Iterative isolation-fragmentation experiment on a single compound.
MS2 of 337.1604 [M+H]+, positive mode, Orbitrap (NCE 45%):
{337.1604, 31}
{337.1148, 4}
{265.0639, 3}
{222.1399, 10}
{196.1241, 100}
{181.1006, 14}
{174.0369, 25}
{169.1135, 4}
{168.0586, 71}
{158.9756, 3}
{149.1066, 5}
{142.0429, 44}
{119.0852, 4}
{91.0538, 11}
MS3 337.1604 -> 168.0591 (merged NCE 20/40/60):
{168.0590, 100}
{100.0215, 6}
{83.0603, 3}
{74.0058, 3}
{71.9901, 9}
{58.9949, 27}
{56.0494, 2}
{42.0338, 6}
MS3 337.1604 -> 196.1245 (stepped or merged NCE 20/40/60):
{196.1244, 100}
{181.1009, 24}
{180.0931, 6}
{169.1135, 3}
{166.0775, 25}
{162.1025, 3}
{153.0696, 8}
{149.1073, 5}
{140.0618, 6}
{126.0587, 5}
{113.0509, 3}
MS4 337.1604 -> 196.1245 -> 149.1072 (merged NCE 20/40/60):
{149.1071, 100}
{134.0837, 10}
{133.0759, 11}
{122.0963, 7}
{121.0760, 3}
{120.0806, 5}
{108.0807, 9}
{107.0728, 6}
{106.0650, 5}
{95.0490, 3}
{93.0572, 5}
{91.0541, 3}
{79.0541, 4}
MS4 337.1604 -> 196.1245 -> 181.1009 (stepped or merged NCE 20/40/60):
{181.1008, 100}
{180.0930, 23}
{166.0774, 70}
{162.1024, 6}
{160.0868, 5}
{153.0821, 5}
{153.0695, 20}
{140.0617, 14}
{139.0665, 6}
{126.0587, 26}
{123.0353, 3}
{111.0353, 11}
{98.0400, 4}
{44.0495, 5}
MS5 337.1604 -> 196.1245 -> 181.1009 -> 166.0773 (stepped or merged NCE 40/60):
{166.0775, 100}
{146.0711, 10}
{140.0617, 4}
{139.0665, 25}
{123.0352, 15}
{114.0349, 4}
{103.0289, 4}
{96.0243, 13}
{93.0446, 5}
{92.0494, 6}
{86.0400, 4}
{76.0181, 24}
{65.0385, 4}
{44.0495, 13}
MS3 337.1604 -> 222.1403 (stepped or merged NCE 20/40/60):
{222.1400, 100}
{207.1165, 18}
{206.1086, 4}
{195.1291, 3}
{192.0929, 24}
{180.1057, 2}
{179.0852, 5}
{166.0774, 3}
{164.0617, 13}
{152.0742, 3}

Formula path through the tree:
C15H22FN6S+ -(C8H12FN3)-> C7H10N3S+
C15H22FN6S+ -(C5H7N3S)-> C10H15FN3+ -(CH2FN)-> C9H13N2+
C15H22FN6S+ -(C5H7N3S)-> C10H15FN3+ -(CH3)-> C9H12FN3+ -(CH3)-> C8H9FN3+
C15H22FN6S+ -(C3H5N3S)-> C12H17FN3+
{"formula": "C15H21FN6S", "smiles": "Cc1nnc(N2CCN(c3ncnc(C(C)(C)C)c3F)CC2)s1"}
